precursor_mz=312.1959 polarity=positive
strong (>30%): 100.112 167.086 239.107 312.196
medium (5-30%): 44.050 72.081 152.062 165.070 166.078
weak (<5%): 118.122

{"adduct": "[M+H]+", "formula": "C20H25NO2", "fragments": "239.107 C16H15O2+, 167.086 C13H11+, 165.070 C13H9+, 100.112 C6H14N+, 72.081 C4H10N+", "groups": "ester; tertiary amine; benzene ring", "smiles": "CCN(CC)CCOC(=O)C(c1ccccc1)c1ccccc1", "name": "adiphenine", "instrument": "Orbitrap ID-X", "collision_energy": "stepped or merged NCE 20/30/60"}
